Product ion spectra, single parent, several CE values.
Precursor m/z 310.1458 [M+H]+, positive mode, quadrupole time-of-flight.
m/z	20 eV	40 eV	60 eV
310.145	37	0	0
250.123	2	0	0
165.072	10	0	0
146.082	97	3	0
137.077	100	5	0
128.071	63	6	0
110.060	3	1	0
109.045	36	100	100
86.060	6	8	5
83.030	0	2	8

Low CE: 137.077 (C9H10F+) most intense. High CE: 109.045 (C7H6F+) most intense.
1. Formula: C16H20FNO4
2. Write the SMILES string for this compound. CC(Cc1cccc(F)c1)C(=O)N1CCOC(CC(=O)O)C1
